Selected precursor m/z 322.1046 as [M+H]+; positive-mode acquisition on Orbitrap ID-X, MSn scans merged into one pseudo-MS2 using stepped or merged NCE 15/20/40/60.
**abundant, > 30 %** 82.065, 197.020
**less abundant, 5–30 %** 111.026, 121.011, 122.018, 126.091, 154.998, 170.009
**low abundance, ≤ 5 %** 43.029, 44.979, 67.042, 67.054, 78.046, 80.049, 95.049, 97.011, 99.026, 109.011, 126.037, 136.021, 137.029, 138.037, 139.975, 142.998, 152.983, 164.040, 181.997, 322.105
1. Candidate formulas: C10H22F2NO4PS (-0.6 ppm), C15H19N3OS2 (+1.2 ppm), C12H20NO7P (-1.3 ppm); 33 CHNOPSFCl formulas within 5 ppm
2. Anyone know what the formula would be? C15H19N3OS2
3. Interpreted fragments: 197.020 C8H9N2S2+, 181.997 C7H6N2S2+, 126.091 C7H12NO+, 82.065 C5H8N+
4. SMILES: Cc1ccc(-c2csc(NC(=O)CCC3CCNC3)n2)s1
5. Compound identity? N-[4-(5-methylthiophen-2-yl)-1,3-thiazol-2-yl]-3-(pyrrolidin-3-yl)propanamide
